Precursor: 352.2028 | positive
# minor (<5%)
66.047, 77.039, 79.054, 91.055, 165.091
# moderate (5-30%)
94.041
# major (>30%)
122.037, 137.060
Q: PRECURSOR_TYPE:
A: [M+H]+
Q: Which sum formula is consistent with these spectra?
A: C21H25N3O2
Q: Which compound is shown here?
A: 2-{1-[(4-ethoxy-3-methoxyphenyl)methyl]pyrrolidin-2-yl}-1H-1,3-benzodiazole
Q: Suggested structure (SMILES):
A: CCOc1ccc(CN2CCCC2c2nc3ccccc3[nH]2)cc1OC
Q: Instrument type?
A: Bruker timsTOF Pro 2
Q: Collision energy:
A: 60 eV
Q: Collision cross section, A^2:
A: 181.7
